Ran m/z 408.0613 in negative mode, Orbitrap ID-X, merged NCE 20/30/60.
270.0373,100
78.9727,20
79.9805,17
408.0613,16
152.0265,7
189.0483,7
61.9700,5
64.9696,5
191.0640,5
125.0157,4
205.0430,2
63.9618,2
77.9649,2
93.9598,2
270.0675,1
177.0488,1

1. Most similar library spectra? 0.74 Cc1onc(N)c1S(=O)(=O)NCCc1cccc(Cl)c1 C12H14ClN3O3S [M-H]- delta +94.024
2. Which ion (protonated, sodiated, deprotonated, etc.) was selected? [M-H]-
3. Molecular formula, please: C18H20ClN3O2S2
4. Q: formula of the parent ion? C18H19ClN3O2S2-
5. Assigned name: N-[2-(4-CHLOROPHENYL)ETHYL]-2,5-DIMETHYL-4-(3-METHYL-1H-PYRAZOL-5-YL)THIOPHENE-3-SULFONAMIDE
6. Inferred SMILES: c1(C)sc(C)c(-c2cc(C)[nH]n2)c1S(=O)(=O)NCCc1ccc(Cl)cc1
